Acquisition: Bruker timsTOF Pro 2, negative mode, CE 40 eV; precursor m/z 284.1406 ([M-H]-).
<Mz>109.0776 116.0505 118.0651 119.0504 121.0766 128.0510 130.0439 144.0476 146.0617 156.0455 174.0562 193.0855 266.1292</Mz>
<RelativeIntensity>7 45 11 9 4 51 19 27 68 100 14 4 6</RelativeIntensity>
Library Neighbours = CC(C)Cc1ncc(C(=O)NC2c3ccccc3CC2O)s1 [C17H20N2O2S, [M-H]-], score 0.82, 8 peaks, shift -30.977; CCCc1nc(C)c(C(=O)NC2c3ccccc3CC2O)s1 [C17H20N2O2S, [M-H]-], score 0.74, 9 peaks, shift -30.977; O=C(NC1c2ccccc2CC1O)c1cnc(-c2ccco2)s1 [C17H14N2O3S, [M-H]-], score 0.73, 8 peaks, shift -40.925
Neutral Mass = 285.1477
Candidate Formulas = C7H21FN7O2P (+0.1 ppm), C16H19N3O2 (+0.5 ppm), C9H19N9S (-1.9 ppm), C12H25ClFNO3 (-9.9 ppm); 23 CHNOPSFCl formulas within 10 ppm
Formula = C16H19N3O2
Precursor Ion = C16H18N3O2-
Smiles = CCc1cc(C(=O)NC2c3ccccc3CC2O)n(C)n1
